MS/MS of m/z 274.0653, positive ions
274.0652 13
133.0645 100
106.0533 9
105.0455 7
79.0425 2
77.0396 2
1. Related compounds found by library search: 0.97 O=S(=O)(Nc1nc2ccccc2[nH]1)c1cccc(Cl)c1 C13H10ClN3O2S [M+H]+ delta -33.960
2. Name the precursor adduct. [M+H]+
3. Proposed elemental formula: C13H11N3O2S
4. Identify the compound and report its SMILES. O=S(=O)(Nc1nc2ccccc2[nH]1)c1ccccc1
5. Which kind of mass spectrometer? Bruker timsTOF Pro 2
6. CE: stepped 20/40/60 eV
7. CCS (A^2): 154.2
